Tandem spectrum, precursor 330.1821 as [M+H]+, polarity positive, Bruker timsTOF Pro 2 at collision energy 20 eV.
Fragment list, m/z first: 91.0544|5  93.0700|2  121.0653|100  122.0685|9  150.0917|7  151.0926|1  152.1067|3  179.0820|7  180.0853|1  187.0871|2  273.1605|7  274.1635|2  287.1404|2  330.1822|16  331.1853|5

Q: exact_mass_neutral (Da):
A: 329.1739
Q: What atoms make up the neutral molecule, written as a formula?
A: C18H23N3O3
Q: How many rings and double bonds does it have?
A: 9
Q: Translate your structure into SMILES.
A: COc1ccccc1CN(C)C(=O)C1CCCOC1c1cn[nH]c1
